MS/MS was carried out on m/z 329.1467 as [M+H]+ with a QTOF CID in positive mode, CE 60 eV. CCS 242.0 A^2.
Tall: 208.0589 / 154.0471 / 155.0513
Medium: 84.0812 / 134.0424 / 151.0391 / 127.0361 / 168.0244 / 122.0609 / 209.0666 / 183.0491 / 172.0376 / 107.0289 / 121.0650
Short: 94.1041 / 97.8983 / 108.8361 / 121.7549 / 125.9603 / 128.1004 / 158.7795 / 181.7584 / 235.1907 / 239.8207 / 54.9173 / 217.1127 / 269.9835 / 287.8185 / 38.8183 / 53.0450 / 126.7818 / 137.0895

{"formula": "C16H19F3N2O2", "smiles": "C1(NC2CCOCC2)CCN(c2ccccc2C(F)(F)F)C1=O"}
